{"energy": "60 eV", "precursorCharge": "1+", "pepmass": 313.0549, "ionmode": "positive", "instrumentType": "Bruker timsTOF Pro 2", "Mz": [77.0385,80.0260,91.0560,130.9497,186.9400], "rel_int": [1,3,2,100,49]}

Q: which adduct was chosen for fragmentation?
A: [M+H]+
Q: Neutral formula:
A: C13H17BrN2O2
Q: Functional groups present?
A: amide; primary amine; pyrrolidine; furan; aryl bromide
Q: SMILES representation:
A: Cc1cc(C(=O)N2CC(N)C3(CCC3)C2)oc1Br
